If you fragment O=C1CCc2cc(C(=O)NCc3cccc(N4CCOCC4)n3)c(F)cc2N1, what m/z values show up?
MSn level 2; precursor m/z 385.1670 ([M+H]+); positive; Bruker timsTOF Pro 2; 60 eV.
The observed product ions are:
109.045,"35"
120.069,"26"
122.041,"49"
133.077,"21"
135.049,"52"
136.057,"263"
150.036,"150"
164.051,"294"
177.103,"53"
192.046,"1000"
